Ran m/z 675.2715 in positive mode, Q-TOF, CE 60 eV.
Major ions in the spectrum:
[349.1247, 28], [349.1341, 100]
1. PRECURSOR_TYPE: [2M+Na]+
2. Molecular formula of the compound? C14H22N4O3S
3. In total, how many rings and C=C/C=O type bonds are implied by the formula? 6
